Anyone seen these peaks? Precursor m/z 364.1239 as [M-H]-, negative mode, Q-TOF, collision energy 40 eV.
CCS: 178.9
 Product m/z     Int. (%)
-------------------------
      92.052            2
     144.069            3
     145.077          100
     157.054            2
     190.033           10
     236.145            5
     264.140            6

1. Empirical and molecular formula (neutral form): C19H19N5OS
2. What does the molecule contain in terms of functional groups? lactam; thioether; benzene ring
3. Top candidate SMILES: Cc1cc(C)cc(-n2nnnc2SC2CCN(c3ccccc3)C2=O)c1
4. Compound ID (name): 3-{[1-(3,5-dimethylphenyl)-1H-1,2,3,4-tetrazol-5-yl]sulfanyl}-1-phenylpyrrolidin-2-one
